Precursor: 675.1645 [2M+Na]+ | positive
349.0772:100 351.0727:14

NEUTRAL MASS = 326.0871
FORMULA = C13H18N4O2S2
INSTRUMENT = Bruker timsTOF Pro 2
COLLISION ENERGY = 40 eV
CCS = 242.0
